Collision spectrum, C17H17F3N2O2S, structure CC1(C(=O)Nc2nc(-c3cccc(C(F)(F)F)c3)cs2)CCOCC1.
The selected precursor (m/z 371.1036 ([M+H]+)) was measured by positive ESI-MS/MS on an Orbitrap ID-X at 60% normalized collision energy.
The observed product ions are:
* 41.038 -> 16 C3H5+
* 43.018 -> 52 C2H3O+
* 55.054 -> 19 C4H7+
* 69.069 -> 61 C5H9+
* 79.054 -> 18 C6H7+
* 81.069 -> 100 C6H9+
* 99.080 -> 56 C6H11O+
* 245.035 -> 18 C10H8F3N2S+
